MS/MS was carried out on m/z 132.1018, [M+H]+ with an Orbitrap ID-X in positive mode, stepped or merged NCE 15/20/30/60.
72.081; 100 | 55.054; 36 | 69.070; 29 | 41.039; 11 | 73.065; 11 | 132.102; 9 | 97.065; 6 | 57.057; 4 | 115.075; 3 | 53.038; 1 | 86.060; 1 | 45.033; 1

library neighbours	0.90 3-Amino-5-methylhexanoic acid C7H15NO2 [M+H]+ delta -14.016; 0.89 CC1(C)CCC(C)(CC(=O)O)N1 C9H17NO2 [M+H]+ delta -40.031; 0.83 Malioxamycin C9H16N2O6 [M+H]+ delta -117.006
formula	C6H13NO2
precursor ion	C6H14NO2+
fragments	73.065 C4H9O+; 72.081 C4H10N+; 69.070 C5H9+; 55.054 C4H7+; 41.039 C3H5+
class	Organic acids and derivatives > Carboxylic acids and derivatives > Amino acids, peptides, and analogues
groups	carboxylic acid, primary amine
smiles	C(C(=O)O)C(N)C(C)C
name	3-amino-4-methylpentanoic acid
